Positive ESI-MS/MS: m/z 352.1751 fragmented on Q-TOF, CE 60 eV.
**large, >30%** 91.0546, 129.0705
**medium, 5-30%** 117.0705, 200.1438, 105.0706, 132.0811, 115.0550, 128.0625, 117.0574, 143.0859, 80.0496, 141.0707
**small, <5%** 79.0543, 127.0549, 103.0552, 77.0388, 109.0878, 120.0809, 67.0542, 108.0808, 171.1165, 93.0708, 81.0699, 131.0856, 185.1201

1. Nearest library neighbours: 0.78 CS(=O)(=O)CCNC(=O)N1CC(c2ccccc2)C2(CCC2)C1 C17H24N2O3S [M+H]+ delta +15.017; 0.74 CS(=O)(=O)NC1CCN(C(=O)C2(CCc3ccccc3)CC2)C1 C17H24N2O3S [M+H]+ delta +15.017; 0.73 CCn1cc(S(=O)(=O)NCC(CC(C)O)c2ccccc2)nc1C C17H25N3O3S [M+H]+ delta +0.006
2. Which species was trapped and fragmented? [M+H]+
3. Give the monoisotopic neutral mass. 351.1671
4. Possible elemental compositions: C17H20F3N5 (+2.1 ppm), C19H26FNO2S (+2.8 ppm), C16H30FNO2S2 (-6.8 ppm), C12H23F2N7OS (+7.2 ppm); 40 CHNOPSFCl formulas within 10 ppm
5. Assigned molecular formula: C17H20F3N5
6. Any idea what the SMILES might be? FC(F)(F)Cn1nnnc1CN1CC(c2ccccc2)C2CCCC21
